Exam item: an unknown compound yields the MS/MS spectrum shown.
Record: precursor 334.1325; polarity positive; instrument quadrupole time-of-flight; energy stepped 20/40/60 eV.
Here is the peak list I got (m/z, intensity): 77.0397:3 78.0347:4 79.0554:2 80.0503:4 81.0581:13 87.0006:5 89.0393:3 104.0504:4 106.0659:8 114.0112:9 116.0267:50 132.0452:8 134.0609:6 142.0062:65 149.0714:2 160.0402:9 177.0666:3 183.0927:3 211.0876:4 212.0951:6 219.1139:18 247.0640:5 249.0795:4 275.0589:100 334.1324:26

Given [M+H]+, one obtains M = 334.1325 - 1.0073 = 333.1252 Da.
Formula: C17H20ClN3O2, +2.5 ppm, RDBE 9 (one of 59 candidates at 10 ppm).
Going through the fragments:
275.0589 C14H12ClN2O2+, loss of C3H9N
160.0402 C9H6NO2+, loss of C8H15ClN2
142.0062 C6H5ClNO+, loss of C11H16N2O
134.0609 C8H8NO+, loss of C9H13ClN2O
132.0452 C8H6NO+, loss of C9H15ClN2O
116.0267 C5H7ClN+, loss of C12H14N2O2
114.0112 C5H5ClN+, loss of C12H16N2O2
106.0659 C7H8N+, loss of C10H13ClN2O2
81.0581 C5H7N+, loss of C12H14ClN2O2
Hence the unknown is c1(C(=O)NC(C)C)cc(NC(=O)c2cc(Cl)cn2C)ccc1C, corresponding to C17H20ClN3O2.
